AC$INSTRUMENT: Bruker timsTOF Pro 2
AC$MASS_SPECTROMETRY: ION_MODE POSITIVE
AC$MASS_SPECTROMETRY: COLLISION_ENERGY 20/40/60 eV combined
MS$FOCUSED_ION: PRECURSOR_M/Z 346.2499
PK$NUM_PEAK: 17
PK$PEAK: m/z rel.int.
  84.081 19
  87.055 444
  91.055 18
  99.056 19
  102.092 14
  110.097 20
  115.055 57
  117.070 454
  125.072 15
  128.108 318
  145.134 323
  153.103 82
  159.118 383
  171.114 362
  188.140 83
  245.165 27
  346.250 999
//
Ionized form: [M+H]+. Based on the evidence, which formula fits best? C20H31N3O2. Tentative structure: CC(C)c1ccc2c(c1)C(NC(=O)NCCN1CCC(O)CC1)CC2. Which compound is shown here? 1-[2-(4-hydroxypiperidin-1-yl)ethyl]-3-[6-(propan-2-yl)-2,3-dihydro-1H-inden-1-yl]urea.
